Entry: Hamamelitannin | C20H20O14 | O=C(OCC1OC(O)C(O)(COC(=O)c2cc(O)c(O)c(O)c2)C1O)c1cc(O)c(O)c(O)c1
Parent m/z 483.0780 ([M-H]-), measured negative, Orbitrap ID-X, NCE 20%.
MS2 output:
x = [169.0135, 241.0347, 313.0560, 331.0664, 483.0782];
height = [40, 42, 7, 2, 100];
ann = ["C7H5O5-", "C10H9O7-", "C13H13O9-", "C13H15O10-", "C20H19O14-"]
